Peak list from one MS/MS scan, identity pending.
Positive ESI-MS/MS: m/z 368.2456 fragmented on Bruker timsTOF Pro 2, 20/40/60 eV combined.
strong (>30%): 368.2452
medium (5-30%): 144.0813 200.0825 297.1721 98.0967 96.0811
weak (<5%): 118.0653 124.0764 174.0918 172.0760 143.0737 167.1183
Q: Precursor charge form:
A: [M+H]+
Q: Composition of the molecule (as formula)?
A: C21H29N5O
Q: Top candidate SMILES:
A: Cc1c(CC(=O)N2CCCC(N3CCCC3)CC2)nnn1-c1ccccc1
Q: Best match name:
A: 2-(5-methyl-1-phenyl-1H-1,2,3-triazol-4-yl)-1-[4-(pyrrolidin-1-yl)azepan-1-yl]ethan-1-one
